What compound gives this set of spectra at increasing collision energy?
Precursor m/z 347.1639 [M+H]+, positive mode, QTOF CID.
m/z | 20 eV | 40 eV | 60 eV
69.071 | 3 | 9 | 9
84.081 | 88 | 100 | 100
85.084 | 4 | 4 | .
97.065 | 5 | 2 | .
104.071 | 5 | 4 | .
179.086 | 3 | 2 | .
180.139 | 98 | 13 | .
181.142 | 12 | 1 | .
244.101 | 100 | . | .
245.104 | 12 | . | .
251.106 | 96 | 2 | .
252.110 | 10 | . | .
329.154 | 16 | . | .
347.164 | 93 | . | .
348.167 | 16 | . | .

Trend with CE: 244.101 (C11H18NO3S+) dominant early, 84.081 (C5H10N+) dominant late.
1. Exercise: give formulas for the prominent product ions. 329.154 C15H25N2O4S+; 251.106 C9H19N2O4S+; 244.101 C11H18NO3S+; 180.139 C11H18NO+; 84.081 C5H10N+
2. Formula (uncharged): C15H26N2O5S
3. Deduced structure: CN(CCC(=O)O)S(=O)(=O)C1CCCN(C(=O)C2CCCC2)C1
4. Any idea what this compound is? 3-(N-methyl-1-cyclopentanecarbonylpiperidine-3-sulfonamido)propanoic acid
